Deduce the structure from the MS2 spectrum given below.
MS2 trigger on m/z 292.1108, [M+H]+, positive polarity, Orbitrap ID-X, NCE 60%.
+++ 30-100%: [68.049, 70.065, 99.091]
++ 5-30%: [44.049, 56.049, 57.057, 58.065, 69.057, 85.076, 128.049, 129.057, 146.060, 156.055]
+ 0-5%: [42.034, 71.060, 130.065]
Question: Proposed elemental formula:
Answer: C14H17N3O2S
Question: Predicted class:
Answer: Isoquinolines and derivatives
Question: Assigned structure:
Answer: O=S(=O)(c1cccc2cnccc12)N1CCCNCC1
Question: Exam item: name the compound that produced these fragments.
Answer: Fasudil
